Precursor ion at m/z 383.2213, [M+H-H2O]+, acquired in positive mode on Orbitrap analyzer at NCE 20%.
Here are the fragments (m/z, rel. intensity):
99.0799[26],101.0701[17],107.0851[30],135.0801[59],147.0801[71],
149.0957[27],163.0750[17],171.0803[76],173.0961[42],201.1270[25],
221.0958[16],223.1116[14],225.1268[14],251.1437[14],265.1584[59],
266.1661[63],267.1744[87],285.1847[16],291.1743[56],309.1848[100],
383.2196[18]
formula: C24H32O5
smiles: C1(O)CC2(C)C(CCC2(OC(=O)CC)C(C)=O)C2CCC3=CC(=O)C=CC3(C)C12
name: deprodone propionate
